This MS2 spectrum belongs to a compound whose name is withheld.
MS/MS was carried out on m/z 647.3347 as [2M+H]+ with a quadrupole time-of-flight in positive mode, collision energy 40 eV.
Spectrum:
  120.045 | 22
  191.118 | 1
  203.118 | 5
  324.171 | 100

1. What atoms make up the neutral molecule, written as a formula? C19H21N3O2
2. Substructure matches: amide; lactam; benzene ring; pyridine
3. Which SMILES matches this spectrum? CCN(C(=O)c1ccc(C)nc1)C1CCN(c2ccccc2)C1=O
4. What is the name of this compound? N-ethyl-6-methyl-N-(2-oxo-1-phenylpyrrolidin-3-yl)pyridine-3-carboxamide
